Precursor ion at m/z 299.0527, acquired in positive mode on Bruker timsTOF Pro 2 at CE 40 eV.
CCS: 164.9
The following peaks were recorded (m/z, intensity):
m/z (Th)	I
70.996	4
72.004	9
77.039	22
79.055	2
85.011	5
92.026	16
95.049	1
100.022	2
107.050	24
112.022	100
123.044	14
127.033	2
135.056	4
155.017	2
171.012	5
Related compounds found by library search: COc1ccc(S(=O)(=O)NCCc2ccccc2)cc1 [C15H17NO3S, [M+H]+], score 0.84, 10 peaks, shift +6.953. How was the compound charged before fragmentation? [M+H]+. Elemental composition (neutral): C12H14N2O3S2. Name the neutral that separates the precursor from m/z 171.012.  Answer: C5H8N2S. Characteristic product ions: 77.039 = phenyl. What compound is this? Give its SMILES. COc1ccc(S(=O)(=O)NCc2nc(C)cs2)cc1.
